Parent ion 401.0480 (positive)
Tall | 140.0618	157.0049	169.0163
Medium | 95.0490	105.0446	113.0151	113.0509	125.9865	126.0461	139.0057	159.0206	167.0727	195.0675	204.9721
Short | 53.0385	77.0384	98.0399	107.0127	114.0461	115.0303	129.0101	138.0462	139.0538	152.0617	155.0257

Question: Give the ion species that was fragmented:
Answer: [M+H]+
Question: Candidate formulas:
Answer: C15H14ClFN4O4S (-0.3 ppm), C14H12N2O12 (+4.2 ppm), C12H21Cl2F3N2OS2 (-4.3 ppm); 130 CHNOPSFCl formulas within 5 ppm
Question: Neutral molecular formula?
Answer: C15H14ClFN4O4S
Question: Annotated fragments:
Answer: 204.9721 C7H6ClO3S+, 195.0675 C8H8FN4O+, 167.0727 C7H8FN4+, 140.0618 C6H7FN3+, 126.0461 C5H5FN3+, 113.0151 C6H6Cl+, 105.0446 C6H5N2+, 77.0384 C6H5+
Question: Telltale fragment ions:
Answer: 77.0384 = phenyl
Question: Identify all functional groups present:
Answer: lactam; methoxy; sulfonamide; benzene ring; piperazine; pyrimidine; aryl fluoride
Question: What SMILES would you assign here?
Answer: COc1ccc(S(=O)(=O)N2CCN(c3ncc(F)cn3)C(=O)C2)cc1Cl
Question: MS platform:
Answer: Orbitrap ID-X
Question: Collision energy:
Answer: NCE 60%
